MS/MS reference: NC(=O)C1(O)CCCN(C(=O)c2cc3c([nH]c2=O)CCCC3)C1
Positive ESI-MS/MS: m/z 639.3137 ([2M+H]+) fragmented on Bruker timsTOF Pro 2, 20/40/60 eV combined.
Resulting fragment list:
strong (>30%): 176.071 [C10H10NO2+] 320.160 [C16H22N3O4+]
medium (5-30%): 127.087 [C6H11N2O+] 145.097 [C6H13N2O2+]
weak (<5%): 121.062 275.139 [C15H19N2O3+]
